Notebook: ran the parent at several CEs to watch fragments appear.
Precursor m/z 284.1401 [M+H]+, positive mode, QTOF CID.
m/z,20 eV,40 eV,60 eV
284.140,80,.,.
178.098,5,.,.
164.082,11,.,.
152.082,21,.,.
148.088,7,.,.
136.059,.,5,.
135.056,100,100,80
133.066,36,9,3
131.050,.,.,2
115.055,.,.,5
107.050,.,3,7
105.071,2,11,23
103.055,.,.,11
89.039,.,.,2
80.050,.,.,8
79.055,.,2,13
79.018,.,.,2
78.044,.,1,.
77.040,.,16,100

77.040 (C6H5+) becomes the base peak at high energy, while 135.056 (C7H7N2O+) holds that role at low energy.
Main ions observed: 164.082 C8H10N3O+, 152.082 C7H10N3O+, 135.056 C7H7N2O+, 133.066 C9H9O+, 105.071 C8H9+, 103.055 C8H7+, 79.055 C6H7+, 77.040 C6H5+
Candidate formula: C16H17N3O2
Structure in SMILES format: C1(CNC(=O)c2cc(C3CC3)[nH]n2)Cc2ccccc2O1
